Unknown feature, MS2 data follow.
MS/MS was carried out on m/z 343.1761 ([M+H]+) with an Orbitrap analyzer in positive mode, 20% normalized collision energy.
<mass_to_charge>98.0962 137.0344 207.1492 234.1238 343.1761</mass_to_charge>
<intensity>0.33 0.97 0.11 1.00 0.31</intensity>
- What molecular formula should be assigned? C18H22N4O3
- SMILES: Cc1cccc(OCC2CCCN(C(=O)Cn3ncccc3=O)C2)n1
